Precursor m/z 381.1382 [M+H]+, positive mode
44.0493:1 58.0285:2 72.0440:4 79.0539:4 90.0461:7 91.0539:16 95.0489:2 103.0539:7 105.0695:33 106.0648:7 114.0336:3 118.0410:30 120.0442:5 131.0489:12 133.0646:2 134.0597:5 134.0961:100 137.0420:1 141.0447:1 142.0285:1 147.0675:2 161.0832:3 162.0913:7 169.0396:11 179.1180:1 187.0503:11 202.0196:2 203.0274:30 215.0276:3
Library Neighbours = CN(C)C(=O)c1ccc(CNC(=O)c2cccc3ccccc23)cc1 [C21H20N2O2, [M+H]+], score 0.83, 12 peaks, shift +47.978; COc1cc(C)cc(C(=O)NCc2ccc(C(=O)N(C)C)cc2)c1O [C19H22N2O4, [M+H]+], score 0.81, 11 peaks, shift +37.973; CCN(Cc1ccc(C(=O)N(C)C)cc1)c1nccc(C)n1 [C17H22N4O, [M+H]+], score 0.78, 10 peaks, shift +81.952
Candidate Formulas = C20H20N4O2S (+0.6 ppm), C13H26F2O8S (-1.9 ppm), C11H21ClN8O5 (-3.7 ppm), C14H23Cl2FN6O (+3.9 ppm), C13H23F3O9 (+4.0 ppm); 67 CHNOPSFCl formulas within 5 ppm
Formula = C20H20N4O2S
Fragments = 203.0274 C10H7N2OS+; 187.0503 C10H7N2O2+; 134.0961 C9H12N+; 131.0489 C9H7O+; 91.0539 C7H7+
Smiles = CN(C)C(=O)c1ccc(CNC(=O)c2ncsc2Nc2ccccc2)cc1
Name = N-{[4-(dimethylcarbamoyl)phenyl]methyl}-5-(phenylamino)-1,3-thiazole-4-carboxamide
Instrument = Orbitrap ID-X
Collision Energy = NCE 60
